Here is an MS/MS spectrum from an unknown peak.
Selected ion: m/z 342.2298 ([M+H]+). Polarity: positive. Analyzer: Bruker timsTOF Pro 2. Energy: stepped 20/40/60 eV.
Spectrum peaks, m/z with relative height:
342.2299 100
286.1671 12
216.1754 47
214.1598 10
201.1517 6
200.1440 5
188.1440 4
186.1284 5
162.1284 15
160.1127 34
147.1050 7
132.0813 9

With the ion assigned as [M+H]+, the free molecule has mass 342.2298 - 1.0073 = 341.2225.
Candidate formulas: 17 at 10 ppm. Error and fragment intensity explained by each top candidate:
C16H28FN5O2 -0.5 ppm, 80%
C17H32N3O2P -2.0 ppm, 80%
C19H27N5O +2.8 ppm, 100%
C16H31N5OS -7.1 ppm, 80%
C12H32N5O4P +9.8 ppm, 55%
Fragment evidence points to C19H27N5O; deviation +2.8 ppm, 9 rings plus double bonds.
Explaining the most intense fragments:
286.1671 C15H20N5O+, loss of butene (C4H8)
216.1754 C15H22N+, loss of C4H6N4O
214.1598 C15H20N+, loss of C4H8N4O
201.1517 C14H19N+, loss of C5H9N4O
186.1284 C13H16N+, loss of C6H12N4O
162.1284 C11H16N+, loss of C8H12N4O
160.1127 C11H14N+, loss of C8H14N4O
147.1050 C10H13N+, loss of C9H15N4O
132.0813 C9H10N+, loss of C10H18N4O
Each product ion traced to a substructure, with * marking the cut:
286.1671 *c1ccc(N2CCC(NC(=O)c3cn(C)nn3)CC2)cc1
216.1754 *C1CCN(c2ccc(C(C)(C)C)cc2)CC1
214.1598 *C1CCN(c2ccc(C(C)(C)C)cc2)CC1
147.1050 *N(*)c1ccc(C(C)(C)C)cc1
What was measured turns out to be Cn1cc(C(=O)NC2CCN(c3ccc(C(C)(C)C)cc3)CC2)nn1, i.e. C19H27N5O.
